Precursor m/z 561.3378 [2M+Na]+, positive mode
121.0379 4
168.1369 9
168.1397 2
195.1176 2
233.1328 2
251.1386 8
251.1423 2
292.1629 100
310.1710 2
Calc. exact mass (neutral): 269.1739
Candidate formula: C13H23N3O3
Functional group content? alcohol, urea
Give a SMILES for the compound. CCCC(O)(CCC)CNC(=O)Nc1cc(C)no1
Annotated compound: 3-(2-hydroxy-2-propylpentyl)-1-(3-methyl-1,2-oxazol-5-yl)urea
Instrument: Bruker timsTOF Pro 2
Energy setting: 40 eV
CCS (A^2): 248.2
